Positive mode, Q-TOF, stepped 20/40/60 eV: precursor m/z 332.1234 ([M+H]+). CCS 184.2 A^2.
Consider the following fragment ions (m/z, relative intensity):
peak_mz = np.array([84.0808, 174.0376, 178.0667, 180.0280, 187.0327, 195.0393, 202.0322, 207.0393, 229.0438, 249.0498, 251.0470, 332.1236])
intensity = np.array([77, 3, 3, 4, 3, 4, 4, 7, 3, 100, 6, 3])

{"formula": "C17H18FN3OS", "smiles": "O=C1CCc2cc(-c3csc(C4CCCCN4)n3)c(F)cc2N1", "name": "7-fluoro-6-[2-(piperidin-2-yl)-1,3-thiazol-4-yl]-1,2,3,4-tetrahydroquinolin-2-one"}
